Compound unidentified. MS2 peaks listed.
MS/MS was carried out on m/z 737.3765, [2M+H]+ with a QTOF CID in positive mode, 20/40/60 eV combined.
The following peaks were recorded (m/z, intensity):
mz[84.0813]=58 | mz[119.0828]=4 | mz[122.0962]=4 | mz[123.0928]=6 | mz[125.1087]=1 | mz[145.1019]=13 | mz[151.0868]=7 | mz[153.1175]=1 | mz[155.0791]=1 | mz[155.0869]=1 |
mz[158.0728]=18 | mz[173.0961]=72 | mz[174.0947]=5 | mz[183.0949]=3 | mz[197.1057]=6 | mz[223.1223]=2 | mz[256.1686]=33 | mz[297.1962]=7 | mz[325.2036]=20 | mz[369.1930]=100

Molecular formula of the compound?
C20H24N4O3
Compound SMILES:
Cc1ccc(C2CC2C(=O)N2CCCC(n3cc(C(=O)O)nn3)C2)cc1C
